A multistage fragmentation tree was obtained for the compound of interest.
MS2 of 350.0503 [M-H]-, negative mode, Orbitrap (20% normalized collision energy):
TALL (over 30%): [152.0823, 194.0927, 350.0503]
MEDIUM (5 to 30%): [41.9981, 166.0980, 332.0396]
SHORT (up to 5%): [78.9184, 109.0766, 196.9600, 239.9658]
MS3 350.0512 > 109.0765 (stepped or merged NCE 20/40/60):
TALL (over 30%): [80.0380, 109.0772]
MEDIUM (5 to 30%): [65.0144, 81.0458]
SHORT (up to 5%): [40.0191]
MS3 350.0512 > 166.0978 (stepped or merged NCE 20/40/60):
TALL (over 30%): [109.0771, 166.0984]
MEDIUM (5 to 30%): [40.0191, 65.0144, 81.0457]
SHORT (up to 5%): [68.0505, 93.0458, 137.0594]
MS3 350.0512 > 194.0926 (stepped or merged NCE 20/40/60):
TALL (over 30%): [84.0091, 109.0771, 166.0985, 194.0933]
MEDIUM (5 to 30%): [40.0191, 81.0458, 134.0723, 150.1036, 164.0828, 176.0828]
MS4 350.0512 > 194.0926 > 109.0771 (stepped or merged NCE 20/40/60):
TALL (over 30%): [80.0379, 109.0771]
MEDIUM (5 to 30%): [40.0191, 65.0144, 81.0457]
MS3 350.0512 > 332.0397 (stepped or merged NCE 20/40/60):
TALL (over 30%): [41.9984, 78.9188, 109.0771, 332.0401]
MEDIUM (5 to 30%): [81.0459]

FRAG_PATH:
C15H17BrN3O2- -(C9H8BrNO2)-> C6H9N2-
C15H17BrN3O2- -(C7H5BrO)-> C8H12N3O-
C15H17BrN3O2- -(C6H5Br)-> C9H12N3O2- -(C3H3NO2)-> C6H9N2-
C15H17BrN3O2- -(H2O)-> C15H15BrN3O-
{"formula": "C15H18BrN3O2", "smiles": "n1[nH]c(CCC)cc1C(=O)NCC(O)c1cccc(Br)c1"}
